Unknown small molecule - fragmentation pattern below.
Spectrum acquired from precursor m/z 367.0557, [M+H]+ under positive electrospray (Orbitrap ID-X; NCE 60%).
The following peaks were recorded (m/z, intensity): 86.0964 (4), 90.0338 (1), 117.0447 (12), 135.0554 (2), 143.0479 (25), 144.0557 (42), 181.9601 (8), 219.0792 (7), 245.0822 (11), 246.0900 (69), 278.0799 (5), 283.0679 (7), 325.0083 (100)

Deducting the [M+H]+ adduct from the precursor gives 367.0557 - 1.0073 = 366.0484 Da.
Allowing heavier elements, C18H15BrN4 fits at +1.1 ppm (RDBE 13).
Taking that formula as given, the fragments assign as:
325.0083 C15H10BrN4+, loss of propene (C3H6)
246.0900 C15H10N4+, loss of C3H6Br
245.0822 C15H9N4+, loss of C3H7Br
Annotated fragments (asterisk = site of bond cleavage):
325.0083 *n1c(-c2ccc(Br)cc2)nc2nc3ccccc3nc21
246.0900 *c1ccc(-c2nc3nc4ccccc4nc3n2*)cc1
245.0822 *c1ccc(-c2nc3nc4ccccc4nc3n2*)cc1
Match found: C18H15BrN4 / CCCn1c(-c2ccc(Br)cc2)nc2nc3ccccc3nc21
